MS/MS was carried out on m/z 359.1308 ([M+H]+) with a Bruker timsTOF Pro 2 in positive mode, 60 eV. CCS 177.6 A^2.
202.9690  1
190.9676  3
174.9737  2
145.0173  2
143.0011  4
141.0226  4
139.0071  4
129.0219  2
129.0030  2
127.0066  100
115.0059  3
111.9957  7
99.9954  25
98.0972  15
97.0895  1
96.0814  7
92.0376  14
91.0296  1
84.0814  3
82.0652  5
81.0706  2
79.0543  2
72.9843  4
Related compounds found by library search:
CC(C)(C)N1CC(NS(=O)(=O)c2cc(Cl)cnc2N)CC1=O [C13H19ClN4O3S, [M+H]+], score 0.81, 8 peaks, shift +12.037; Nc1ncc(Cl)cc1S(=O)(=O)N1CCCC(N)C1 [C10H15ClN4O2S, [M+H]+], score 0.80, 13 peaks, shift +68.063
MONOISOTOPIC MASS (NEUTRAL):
358.1230
Proposed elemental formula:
C15H23ClN4O2S
Determine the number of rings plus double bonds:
6
Can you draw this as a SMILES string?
Nc1ncc(Cl)cc1S(=O)(=O)N1CCCCC(N2CCCC2)C1
